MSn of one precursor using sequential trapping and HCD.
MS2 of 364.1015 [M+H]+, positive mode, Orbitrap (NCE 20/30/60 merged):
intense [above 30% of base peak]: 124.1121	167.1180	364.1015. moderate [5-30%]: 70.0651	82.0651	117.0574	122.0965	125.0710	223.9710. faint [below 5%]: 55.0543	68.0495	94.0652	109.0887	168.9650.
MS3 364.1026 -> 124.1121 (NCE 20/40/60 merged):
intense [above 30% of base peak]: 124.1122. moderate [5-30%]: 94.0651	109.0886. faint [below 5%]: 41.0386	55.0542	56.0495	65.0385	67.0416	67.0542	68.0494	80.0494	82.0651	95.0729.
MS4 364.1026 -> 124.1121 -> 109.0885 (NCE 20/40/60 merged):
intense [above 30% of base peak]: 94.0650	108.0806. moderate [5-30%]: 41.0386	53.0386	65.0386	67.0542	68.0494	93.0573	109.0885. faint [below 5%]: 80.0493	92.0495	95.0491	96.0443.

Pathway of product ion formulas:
C17H23BrN3O+ -(C9H9BrN2O)-> C8H14N+ -(CH3)-> C7H11N+
formula: C17H22BrN3O
smiles: CC1CN(C2CC2)CC1NC(=O)N1Cc2ccc(Br)cc2C1
